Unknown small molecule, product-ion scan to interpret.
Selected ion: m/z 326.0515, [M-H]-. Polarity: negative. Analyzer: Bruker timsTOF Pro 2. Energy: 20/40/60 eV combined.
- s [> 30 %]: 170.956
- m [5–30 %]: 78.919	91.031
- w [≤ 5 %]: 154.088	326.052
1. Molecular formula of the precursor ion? C13H17BrN3O2-
2. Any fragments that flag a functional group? 78.919 = bromide
3. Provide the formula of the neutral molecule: C13H18BrN3O2
4. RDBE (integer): 6
5. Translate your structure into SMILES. O=C(NCC1(O)CCCCC1)Nc1ccncc1Br
